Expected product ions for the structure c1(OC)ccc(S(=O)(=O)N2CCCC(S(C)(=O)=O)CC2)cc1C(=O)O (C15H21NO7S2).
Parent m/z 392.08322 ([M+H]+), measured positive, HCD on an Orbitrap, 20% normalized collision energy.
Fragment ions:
392.08319 / 1.00 [C15H22NO7S2+]
312.09009 / 0.15 [C14H18NO5S+]
374.07263 / 0.15 [C15H20NO6S2+]
199.00565 / 0.12 [C8H7O4S+]
215.00104 / 0.07 [C8H7O5S+]
98.09598 / 0.07 [C6H12N+]
258.04288 / 0.03 [C10H12NO5S+]
294.07953 / 0.03 [C14H16NO4S+]
